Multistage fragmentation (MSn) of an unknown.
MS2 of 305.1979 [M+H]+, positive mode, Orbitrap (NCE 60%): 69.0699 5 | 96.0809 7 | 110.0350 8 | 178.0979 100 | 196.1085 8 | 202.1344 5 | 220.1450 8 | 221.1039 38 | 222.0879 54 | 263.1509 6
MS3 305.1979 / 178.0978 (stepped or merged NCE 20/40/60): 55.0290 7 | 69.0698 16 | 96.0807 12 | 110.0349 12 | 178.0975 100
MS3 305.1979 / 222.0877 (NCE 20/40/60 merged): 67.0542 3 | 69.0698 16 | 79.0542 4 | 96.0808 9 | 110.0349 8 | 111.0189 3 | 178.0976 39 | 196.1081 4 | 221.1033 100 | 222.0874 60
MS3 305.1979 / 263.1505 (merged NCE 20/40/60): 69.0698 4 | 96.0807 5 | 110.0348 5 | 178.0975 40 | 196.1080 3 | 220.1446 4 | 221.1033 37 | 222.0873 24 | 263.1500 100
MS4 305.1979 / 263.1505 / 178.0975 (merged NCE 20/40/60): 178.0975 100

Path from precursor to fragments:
C16H25N4O2+, minus C3H6 gives C13H19N4O2+
Formula: C16H24N4O2
Smiles: O=c1n(CCC)c(=O)c2[nH]c(C3CCCC3)nc2n1CCC
Name: 1,3-dipropyl-8-cyclopentylxanthine [dpcpx]
